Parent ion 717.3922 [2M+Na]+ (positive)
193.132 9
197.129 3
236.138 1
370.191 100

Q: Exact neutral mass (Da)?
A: 347.2009
Q: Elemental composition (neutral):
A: C19H26FN3O2
Q: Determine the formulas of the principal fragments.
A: 193.132 C9H18N2NaO+
Q: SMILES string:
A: CCCNC(=O)C1CCCN(C(=O)NC2CCc3cc(F)ccc32)C1
Q: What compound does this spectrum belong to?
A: N1-(5-fluoro-2,3-dihydro-1H-inden-1-yl)-N3-propylpiperidine-1,3-dicarboxamide
Q: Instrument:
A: Bruker timsTOF Pro 2
Q: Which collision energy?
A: 60 eV
Q: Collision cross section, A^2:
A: 266.3
